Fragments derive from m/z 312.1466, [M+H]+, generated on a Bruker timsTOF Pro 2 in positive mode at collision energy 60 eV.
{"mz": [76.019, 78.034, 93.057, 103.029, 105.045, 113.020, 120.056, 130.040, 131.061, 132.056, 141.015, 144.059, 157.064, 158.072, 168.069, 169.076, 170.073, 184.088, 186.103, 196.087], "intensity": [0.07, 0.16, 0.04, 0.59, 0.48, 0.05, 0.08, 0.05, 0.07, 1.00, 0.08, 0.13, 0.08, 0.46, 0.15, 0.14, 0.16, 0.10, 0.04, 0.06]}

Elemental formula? C16H17N5O2. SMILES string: Cc1cc(NC(=O)C2CCN(c3ncccc3C#N)CC2)no1. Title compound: 1-(3-cyanopyridin-2-yl)-N-(5-methyl-1,2-oxazol-3-yl)piperidine-4-carboxamide.
